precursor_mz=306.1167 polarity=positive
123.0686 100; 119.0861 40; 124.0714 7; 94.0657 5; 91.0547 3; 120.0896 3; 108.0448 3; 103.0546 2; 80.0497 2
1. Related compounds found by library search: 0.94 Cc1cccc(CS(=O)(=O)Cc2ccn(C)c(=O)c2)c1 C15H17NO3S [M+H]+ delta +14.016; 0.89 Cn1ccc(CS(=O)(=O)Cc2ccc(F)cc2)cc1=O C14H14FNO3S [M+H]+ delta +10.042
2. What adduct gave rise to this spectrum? [M+H]+
3. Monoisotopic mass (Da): 305.1086
4. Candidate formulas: C6H15ClF3N9 (+1.0 ppm), C14H13F2N5O (+2.0 ppm), C16H19NO3S (+2.8 ppm); 38 CHNOPSFCl formulas within 10 ppm
5. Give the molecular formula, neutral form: C16H19NO3S
6. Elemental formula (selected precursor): C16H20NO3S+
7. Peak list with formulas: 123.0686 C7H9NO+; 119.0861 C9H11+; 94.0657 C6H8N+
8. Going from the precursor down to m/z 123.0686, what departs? C9H11O2S
9. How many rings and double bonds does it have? 8
10. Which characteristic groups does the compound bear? sulfone; benzene ring; pyridine
11. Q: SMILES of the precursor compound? Cc1ccc(C)c(CS(=O)(=O)Cc2ccn(C)c(=O)c2)c1
12. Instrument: Bruker timsTOF Pro 2
13. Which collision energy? 40 eV
14. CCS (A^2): 171.8
